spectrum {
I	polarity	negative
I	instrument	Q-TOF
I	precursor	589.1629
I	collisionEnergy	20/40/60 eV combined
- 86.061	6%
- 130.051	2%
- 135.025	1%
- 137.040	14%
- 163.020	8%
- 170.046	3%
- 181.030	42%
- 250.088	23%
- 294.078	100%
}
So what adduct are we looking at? [2M-H]-
What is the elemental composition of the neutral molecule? C14H14FNO5
Connectivity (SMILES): O=C(O)C1COCCN1C(=O)C1Cc2cc(F)ccc2O1
